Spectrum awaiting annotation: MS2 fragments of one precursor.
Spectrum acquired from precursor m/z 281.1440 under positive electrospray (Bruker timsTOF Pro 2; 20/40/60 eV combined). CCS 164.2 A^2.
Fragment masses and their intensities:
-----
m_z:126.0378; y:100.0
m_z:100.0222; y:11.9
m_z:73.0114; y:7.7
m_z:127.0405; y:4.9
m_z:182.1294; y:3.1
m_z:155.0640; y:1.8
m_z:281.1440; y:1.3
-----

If [M+H]+ is correct, the neutral compound is 281.1440 - 1.0073 = 280.1367 Da.
Q: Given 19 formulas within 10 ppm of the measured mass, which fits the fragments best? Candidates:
C10H21FN4O2S -0.7 ppm, 96%
C8H15F3N8 -1.6 ppm, 83%
C11H25N2O2PS -2.5 ppm, 100%
C13H20N4OS +3.4 ppm, 100%
C10H18F2N4O3 +7.2 ppm, 90%
Result: C13H20N4OS (+3.4 ppm, RDBE 6). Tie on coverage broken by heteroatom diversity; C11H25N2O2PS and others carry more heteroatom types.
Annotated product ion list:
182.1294 C9H16N3O+, loss of C4H5NS
126.0378 C6H8NS+, loss of C7H13N3O
100.0222 C4H6NS+, loss of C9H15N3O
Here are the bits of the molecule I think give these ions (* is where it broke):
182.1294 *C(C)NCc1nc(C(C)(C)C)no1
126.0378 *C(C)c1nc(C)cs1
100.0222 *c1nc(C)cs1
Correct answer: Cc1csc(C(C)NCc2nc(C(C)(C)C)no2)n1 with formula C13H20N4OS
